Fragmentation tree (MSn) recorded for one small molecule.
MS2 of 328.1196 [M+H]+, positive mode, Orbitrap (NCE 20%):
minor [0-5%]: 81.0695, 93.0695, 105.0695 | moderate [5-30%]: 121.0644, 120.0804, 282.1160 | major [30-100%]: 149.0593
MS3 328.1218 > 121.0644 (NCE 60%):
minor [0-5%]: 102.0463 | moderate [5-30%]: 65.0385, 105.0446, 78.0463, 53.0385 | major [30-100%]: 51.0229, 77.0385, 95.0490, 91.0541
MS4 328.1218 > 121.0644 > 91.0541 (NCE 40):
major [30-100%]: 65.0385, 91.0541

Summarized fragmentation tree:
C15H22NO5S+ -(C7H13NO4S)-> C8H9O+ -(CH2O)-> C7H7+
Question: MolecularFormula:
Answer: C15H21NO5S
Question: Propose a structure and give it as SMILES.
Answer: Cc1cccc(C(NS(=O)(=O)CC2CCCCO2)C(=O)O)c1
